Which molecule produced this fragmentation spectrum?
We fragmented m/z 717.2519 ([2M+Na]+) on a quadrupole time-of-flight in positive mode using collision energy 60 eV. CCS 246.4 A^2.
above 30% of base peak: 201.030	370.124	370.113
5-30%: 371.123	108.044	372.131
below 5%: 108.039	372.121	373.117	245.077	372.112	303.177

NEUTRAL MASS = 347.1304
FORMULA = C17H21N3O3S
SMILES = O=S(=O)(N1CC=C(c2c[nH]c3ccccc23)CC1)N1CCOCC1
NAME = 3-[1-(morpholine-4-sulfonyl)-1,2,3,6-tetrahydropyridin-4-yl]-1H-indole
